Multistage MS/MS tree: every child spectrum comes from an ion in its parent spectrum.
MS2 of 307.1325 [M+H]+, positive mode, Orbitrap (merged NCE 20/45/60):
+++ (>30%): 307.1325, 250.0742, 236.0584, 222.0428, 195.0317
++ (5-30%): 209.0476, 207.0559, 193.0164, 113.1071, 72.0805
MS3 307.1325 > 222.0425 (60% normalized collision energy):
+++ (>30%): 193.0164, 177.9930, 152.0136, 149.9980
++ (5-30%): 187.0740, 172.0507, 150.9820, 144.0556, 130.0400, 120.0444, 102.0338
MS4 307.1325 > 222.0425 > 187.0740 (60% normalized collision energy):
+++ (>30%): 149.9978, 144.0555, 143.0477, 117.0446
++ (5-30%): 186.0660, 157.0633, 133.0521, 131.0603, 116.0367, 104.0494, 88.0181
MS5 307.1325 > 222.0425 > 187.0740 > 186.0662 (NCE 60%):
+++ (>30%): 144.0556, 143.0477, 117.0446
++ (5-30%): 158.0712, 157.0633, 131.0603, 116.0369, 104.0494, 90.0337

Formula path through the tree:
C15H20ClN4O+ -(C5H11N)-> C10H9ClN3O+ -(Cl)-> C10H9N3O+ -(H)-> C10H8N3O+
{"formula": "C15H19ClN4O", "smiles": "c12cc(OC)c(Cl)cc1c(N1CCCN(C)CC1)ncn2"}
